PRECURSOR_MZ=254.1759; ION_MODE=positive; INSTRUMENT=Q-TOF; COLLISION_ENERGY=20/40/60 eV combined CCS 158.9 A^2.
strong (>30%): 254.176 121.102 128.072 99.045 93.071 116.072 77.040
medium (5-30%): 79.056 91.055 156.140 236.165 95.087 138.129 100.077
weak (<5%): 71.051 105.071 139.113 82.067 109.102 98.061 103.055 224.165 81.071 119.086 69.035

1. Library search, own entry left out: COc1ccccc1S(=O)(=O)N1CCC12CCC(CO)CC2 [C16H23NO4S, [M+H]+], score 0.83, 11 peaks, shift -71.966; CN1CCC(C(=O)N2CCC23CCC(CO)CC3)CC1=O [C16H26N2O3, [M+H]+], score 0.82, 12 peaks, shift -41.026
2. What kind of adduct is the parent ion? [M+H]+
3. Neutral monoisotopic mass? 253.1678
4. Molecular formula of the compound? C14H23NO3
5. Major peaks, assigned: 128.072 C6H10NO2+, 121.102 C9H13+, 116.072 C5H10NO2+, 99.045 C5H7O2+, 93.071 C7H9+, 91.055 C7H7+, 79.056 C6H7+, 77.040 C6H5+
6. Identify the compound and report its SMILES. O=C(C1CCOC1)N1CCC12CCC(CO)CC2
7. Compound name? [1-(oxolane-3-carbonyl)-1-azaspiro[3.5]nonan-7-yl]methanol
